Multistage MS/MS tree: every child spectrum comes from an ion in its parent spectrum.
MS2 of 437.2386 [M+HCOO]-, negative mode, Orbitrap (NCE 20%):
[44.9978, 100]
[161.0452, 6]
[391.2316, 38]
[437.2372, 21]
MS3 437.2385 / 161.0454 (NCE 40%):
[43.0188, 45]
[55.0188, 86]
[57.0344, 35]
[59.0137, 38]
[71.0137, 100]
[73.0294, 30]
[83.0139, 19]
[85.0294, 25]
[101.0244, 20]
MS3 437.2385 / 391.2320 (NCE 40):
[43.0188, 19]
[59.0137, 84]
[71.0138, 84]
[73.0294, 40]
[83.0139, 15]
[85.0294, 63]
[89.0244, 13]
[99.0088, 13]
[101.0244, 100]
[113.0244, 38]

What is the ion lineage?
C20H37O10-, minus C14H28O5 gives C6H9O5-
C20H37O10-, minus CH2O2 gives C19H35O8-
1. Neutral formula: C19H36O8
2. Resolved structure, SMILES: CC(O)CCC1C(COC2OC(CO)C(O)C(O)C2O)CC(O)CC1(C)C
